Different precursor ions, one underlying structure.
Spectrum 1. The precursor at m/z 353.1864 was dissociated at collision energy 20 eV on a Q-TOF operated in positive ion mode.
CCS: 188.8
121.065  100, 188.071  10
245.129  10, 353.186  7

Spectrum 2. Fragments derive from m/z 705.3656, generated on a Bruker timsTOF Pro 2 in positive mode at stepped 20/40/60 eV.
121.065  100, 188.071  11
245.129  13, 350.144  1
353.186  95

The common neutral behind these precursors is 352.1791 from 353.1864 as [M+H]+, 352.1792 from 705.3656 as [2M+H]+.
- What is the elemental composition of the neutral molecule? C21H24N2O3
- Assign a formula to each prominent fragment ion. from the [M+H]+ precursor, 245.129 C14H17N2O2+; 188.071 C11H10NO2+; 121.065 C8H9O+
- Resolved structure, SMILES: CCN(Cc1ccc(OC)cc1)C(=O)c1cccc(N2CCCC2=O)c1
